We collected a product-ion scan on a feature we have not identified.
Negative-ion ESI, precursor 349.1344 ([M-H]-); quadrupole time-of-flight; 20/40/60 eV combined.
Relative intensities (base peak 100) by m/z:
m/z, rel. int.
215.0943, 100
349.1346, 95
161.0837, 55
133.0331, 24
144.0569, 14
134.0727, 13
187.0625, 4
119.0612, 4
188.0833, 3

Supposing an [M-H]- ion, M works out to 349.1344 + 1.0073 = 350.1417 Da.
Mass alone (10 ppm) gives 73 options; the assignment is C16H22N4O3S, error +1.2 ppm, RDBE 8.
Interpreting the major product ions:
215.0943 C11H11N4O-, loss of C5H10O2S
187.0625 C9H7N4O-, loss of C7H14O2S
161.0837 C8H9N4-, loss of C8H12O3S
144.0569 C8H6N3-, loss of C8H15NO3S
134.0727 C7H8N3-, loss of C9H13NO3S
133.0331 C5H9O2S-, loss of C11H12N4O
Each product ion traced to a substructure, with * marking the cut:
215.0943 *CCC(=O)Nc1ncnc2[nH]c(C)c(C)c12
187.0625 *C(=O)Nc1ncnc2[nH]c(C)c(C)c12
161.0837 *Nc1ncnc2[nH]c(C)c(C)c12
144.0569 *c1ncnc2[nH]c(C)c(C)c12
Output: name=3-(cyclopentanesulfonyl)-N-{5,6-dimethyl-7H-pyrrolo[2,3-d]pyrimidin-4-yl}propanamide; formula=C16H22N4O3S; smiles=Cc1[nH]c2ncnc(NC(=O)CCS(=O)(=O)C3CCCC3)c2c1C
